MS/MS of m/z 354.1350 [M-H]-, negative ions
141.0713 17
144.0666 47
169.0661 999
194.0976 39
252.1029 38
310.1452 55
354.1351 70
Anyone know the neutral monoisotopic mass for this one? 355.1420
Molecular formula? C20H21NO5
Elemental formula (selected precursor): C20H20NO5-
Which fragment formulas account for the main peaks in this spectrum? 310.1452 C19H20NO3-, 169.0661 C12H9O-, 144.0666 C6H10NO3-
Neutral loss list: CO2 (carbon dioxide) to 310.1452
Write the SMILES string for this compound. O=C(O)CC1COCCN1C(=O)COc1ccccc1-c1ccccc1
Instrument: Bruker timsTOF Pro 2
Which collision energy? stepped 20/40/60 eV
CCS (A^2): 189.8
